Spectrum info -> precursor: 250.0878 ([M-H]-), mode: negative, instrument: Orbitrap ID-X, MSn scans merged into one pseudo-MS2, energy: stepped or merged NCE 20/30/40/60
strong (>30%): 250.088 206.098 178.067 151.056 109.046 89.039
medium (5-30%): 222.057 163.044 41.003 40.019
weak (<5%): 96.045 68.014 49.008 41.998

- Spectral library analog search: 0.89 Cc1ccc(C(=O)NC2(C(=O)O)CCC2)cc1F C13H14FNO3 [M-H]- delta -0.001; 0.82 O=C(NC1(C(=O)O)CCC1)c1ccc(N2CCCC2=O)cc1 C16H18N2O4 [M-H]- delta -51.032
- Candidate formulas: C11H16F3NS (-1.9 ppm), C10H19Cl2N3 (-2.1 ppm), C8H14F5NO2 (+2.4 ppm), C13H14FNO3 (-2.8 ppm); 10 CHNOPSFCl formulas within 5 ppm
- Which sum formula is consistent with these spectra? C13H14FNO3
- The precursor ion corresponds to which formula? C13H13FNO3-
- Peak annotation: 206.098 C12H13FNO-; 178.067 C10H9FNO-; 109.046 C7H6F-; 89.039 C7H5-; 41.003 C2HO-
- What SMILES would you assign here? Cc1cc(F)cc(C(=O)NC2(C(=O)O)CCC2)c1
